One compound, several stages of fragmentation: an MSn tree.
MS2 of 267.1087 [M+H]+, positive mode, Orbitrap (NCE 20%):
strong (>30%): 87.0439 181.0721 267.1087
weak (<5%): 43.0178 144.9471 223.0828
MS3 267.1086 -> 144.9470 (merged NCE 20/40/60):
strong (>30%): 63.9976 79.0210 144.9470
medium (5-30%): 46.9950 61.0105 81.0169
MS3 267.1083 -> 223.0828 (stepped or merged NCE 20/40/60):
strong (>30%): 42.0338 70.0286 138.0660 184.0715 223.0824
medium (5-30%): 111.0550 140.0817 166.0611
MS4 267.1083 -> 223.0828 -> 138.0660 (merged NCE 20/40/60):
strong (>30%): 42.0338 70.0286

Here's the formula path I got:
C11H15N4O4+ -(C2H4O)-> C9H11N4O3+
FORMULA: C11H14N4O4
SMILES: Cn1c(=O)c2c(ncn2CC2OCCO2)n(C)c1=O
NAME: Doxofylline
